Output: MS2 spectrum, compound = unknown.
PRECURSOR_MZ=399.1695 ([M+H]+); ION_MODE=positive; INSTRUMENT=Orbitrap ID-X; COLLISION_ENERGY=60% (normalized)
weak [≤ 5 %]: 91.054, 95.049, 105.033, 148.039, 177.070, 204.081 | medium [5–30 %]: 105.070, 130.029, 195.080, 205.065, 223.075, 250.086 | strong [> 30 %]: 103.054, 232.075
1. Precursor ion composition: C25H23N2O3+
2. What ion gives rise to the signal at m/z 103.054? C8H7+
3. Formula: C25H22N2O3
4. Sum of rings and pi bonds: 16
5. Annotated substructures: amide; imide; benzene ring
6. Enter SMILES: O=C(NCCc1ccccc1)C(Cc1ccccc1)N1C(=O)c2ccccc2C1=O
